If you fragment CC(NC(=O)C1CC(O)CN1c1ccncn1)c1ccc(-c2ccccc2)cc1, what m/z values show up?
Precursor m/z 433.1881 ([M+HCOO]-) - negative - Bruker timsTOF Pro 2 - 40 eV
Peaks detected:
[
387.1832[9] C23H23N4O2-
278.1180[14] C18H16NO2-
146.0716[100] C8H8N3-
136.0499[8] C6H6N3O-
94.0357[3]
]
Collision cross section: 210.9
